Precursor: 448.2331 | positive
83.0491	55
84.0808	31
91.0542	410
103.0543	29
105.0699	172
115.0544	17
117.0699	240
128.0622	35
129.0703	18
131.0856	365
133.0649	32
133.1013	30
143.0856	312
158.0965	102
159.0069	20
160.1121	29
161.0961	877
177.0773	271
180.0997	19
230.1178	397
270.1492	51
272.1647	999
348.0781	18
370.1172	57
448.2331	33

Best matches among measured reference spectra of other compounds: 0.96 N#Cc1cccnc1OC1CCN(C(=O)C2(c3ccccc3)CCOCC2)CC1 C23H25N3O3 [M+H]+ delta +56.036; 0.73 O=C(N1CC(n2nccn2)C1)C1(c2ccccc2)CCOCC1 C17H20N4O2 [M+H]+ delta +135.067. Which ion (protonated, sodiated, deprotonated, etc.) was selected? [M+H]+. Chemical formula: C25H29N5O3. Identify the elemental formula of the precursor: C25H30N5O3+. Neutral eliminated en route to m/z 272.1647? C8H8N4O. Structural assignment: C1CC(Oc2ncc(-c3cnn(C)c3)cn2)CCN1C(=O)C1(c2ccccc2)CCOCC1. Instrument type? Orbitrap ID-X. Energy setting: NCE 20/60 merged.
